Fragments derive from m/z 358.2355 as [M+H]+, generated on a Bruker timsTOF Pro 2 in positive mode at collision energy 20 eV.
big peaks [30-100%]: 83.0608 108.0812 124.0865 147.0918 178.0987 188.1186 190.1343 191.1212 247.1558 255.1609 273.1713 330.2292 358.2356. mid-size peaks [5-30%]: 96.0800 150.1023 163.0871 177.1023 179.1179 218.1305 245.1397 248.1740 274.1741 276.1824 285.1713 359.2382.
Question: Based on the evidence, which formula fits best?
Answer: C18H27N7O
Question: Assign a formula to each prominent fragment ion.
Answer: 247.1558 C13H19N4O+; 190.1343 C11H16N3+; 188.1186 C11H14N3+; 178.0987 C9H12N3O+; 147.0918 C9H11N2+; 124.0865 C6H10N3+; 108.0812 C7H10N+; 83.0608 C4H7N2+
Question: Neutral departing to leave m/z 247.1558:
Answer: C5H9N3
Question: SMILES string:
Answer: CCn1nnc(C)c1CNC1CCC(=O)N(C2CC2)C1c1nccn1C
